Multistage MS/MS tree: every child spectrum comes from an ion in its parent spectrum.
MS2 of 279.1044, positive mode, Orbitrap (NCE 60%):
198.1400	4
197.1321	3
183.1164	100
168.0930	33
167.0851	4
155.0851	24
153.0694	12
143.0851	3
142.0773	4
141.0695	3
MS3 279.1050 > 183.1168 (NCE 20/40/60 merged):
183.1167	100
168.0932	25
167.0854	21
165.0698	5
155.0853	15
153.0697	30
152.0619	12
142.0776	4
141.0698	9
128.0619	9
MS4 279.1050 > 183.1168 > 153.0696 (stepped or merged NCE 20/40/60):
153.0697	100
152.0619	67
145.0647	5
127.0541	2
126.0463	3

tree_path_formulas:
C15H19O3S+ -(CH4O3S)-> C14H15+ -(C2H6)-> C12H9+
Adduct	[M+H]+
Formula	C15H18O3S
Class	Lipids and lipid-like molecules > Prenol lipids > Sesquiterpenoids
Smiles	Cc1cc(S(=O)(=O)O)c2c(C)ccc(C(C)C)cc1-2
Name	Gualenic acid
